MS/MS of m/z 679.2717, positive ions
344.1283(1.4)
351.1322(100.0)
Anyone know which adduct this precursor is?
[2M+Na]+
Determine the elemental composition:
C18H20N2O4
Which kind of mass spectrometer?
Bruker timsTOF Pro 2
Energy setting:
20 eV
CCS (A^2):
252.2
